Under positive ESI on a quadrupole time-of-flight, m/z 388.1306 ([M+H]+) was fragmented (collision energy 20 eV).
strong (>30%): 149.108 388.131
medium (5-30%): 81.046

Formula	C17H20F3N3O2S
Smiles	O=S(=O)(Cc1cccc(C(F)(F)F)c1)NCc1ccn(C2CCCC2)n1
